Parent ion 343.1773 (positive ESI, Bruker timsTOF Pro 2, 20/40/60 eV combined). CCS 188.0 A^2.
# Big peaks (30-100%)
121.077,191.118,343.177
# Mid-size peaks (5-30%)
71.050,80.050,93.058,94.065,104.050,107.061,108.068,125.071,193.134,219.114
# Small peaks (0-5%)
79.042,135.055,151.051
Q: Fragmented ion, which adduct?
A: [M+H]+
Q: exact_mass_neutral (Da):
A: 342.1692
Q: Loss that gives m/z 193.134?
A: C7H6N2O2
Q: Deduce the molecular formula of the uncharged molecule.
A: C18H22N4O3
Q: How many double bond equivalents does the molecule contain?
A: 10
Q: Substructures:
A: methoxy; urea; pyridine
Q: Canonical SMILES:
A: O=C(Nc1cccnc1OC)N(Cc1ccncc1)CC1CCCO1
